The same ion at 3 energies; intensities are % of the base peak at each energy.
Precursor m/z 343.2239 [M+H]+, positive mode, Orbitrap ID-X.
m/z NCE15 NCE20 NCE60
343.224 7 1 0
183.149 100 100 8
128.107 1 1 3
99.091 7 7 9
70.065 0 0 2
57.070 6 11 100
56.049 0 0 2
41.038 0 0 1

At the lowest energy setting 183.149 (C10H19N2O+) is the base peak; at the highest, 57.070 (C4H9+) is.
Give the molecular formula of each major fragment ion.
183.149 C10H19N2O+; 57.070 C4H9+
What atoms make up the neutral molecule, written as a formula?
C18H26N6O
Compound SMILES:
Cc1ccc(-n2nnnc2CN2CCN(C(=O)C(C)(C)C)CC2)cc1
